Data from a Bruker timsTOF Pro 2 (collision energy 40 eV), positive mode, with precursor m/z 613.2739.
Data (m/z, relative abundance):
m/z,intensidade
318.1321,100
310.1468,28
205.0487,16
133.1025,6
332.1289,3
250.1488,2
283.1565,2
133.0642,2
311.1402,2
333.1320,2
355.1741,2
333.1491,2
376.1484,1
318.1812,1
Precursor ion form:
[2M+Na]+
Exact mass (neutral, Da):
295.1420
What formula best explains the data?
C15H21NO5
Structure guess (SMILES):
COc1ccc(OCC(=O)NC(CC(C)C)C(=O)O)cc1
Which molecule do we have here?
2-[2-(4-methoxyphenoxy)acetamido]-4-methylpentanoic acid
